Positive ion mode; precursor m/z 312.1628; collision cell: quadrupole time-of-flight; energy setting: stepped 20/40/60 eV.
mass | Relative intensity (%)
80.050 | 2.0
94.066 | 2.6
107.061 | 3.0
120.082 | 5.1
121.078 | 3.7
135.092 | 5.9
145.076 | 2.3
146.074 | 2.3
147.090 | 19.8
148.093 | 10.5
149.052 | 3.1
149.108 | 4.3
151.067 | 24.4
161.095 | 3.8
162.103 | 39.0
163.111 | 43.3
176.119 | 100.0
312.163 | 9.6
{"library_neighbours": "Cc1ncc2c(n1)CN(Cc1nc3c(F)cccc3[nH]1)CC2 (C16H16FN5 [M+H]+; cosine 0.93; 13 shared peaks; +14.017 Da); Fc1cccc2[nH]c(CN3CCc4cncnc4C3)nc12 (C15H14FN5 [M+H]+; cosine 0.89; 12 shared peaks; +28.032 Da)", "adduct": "[M+H]+", "formula": "C17H18FN5", "precursor_ion": "C17H19FN5+", "fragments": "176.119 C10H14N3+, 163.111 C9H13N3+, 162.103 C9H12N3+, 151.067 C8H8FN2+, 147.090 C9H11N2+", "smiles": "CCc1ncc2c(n1)CN(Cc1nc3c(F)cccc3[nH]1)CC2"}
